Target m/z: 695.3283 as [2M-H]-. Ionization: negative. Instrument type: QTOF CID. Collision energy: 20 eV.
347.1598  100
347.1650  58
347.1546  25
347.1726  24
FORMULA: C18H24N2O5
